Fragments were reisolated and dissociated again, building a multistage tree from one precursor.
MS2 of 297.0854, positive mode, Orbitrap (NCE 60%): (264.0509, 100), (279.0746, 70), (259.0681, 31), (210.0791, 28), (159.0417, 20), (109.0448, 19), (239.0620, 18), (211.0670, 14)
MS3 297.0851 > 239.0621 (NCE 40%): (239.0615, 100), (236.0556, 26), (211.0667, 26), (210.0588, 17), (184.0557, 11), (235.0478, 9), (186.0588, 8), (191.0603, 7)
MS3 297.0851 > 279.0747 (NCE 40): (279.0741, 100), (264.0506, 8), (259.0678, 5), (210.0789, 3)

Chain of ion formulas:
C14H12F3N2O2+ -(F2H4O)-> C14H8FN2O+
C14H12F3N2O2+ -(H2O)-> C14H10F3N2O+
Q: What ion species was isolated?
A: [M+H]+
Q: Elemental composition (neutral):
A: C14H11F3N2O2
Q: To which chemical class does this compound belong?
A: Trifluoromethylbenzenes
Q: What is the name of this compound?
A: Flunixin
Q: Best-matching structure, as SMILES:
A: FC(F)(F)c1cccc(Nc2ncccc2C(=O)O)c1C
